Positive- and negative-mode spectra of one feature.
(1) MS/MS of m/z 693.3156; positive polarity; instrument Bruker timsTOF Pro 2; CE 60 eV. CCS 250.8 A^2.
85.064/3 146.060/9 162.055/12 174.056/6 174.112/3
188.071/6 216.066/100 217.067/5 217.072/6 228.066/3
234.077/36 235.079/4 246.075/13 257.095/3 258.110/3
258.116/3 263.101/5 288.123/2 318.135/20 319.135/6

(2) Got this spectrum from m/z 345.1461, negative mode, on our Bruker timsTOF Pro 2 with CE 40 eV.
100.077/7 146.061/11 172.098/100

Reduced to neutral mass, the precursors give 346.1542 from 693.3156 as [2M+H]+; 346.1534 from 345.1461 as [M-H]-.
Formula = C18H22N2O5
Fragments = from the [M-H]- precursor, 172.098 C8H14NO3-; 146.061 C9H8NO-; 100.077 C5H10NO-
Smiles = O=C(O)CCN(C(=O)C1CNC(=O)c2ccccc21)C1CCOCC1
